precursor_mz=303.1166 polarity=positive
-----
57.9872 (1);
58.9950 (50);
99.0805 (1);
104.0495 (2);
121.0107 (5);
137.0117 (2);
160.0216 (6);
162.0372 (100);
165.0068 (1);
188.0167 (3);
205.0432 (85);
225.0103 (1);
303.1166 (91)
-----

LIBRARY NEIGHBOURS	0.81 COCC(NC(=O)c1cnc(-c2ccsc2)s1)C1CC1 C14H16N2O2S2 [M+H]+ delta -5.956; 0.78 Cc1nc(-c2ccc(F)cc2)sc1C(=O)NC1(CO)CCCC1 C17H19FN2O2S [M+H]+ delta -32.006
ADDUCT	[M+H]+
FORMULA	C16H18N2O2S
PRECURSOR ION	C16H19N2O2S+
GROUPS	amide, benzene ring, thiazole
SMILES	c1cccc(-c2ncc(C(=O)NC3(C)CCOCC3)s2)c1
INSTRUMENT	Orbitrap ID-X
COLLISION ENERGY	NCE 20/45/60 merged
